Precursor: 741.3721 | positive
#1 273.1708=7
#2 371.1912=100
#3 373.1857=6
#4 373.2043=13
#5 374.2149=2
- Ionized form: [2M+H]+
- Best-fit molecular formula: C20H26N4OS
- Top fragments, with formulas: 371.1912 C20H27N4OS+, 273.1708 C15H21N4O+
- Elucidated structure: Cc1ccc(N2CCC3(CC2)CC(C)N(C(=O)c2ccc(C)s2)C3)nn1
- Identity: 3-methyl-8-(6-methylpyridazin-3-yl)-2-(5-methylthiophene-2-carbonyl)-2,8-diazaspiro[4.5]decane
- Instrument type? Bruker timsTOF Pro 2
- Energy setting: stepped 20/40/60 eV
- Collision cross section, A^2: 264.6
